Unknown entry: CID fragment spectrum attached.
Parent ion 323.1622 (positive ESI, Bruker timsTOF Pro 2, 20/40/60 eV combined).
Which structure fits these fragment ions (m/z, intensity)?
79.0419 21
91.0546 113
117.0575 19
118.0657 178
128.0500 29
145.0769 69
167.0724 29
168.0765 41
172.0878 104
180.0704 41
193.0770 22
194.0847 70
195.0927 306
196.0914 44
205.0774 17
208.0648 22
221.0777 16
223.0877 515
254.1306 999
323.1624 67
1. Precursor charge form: [M+H]+
2. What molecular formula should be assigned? C17H18N6O
3. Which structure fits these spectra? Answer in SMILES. c1ncnn1Cc1ccc(CNc2ncccc2C(=O)NC)cc1
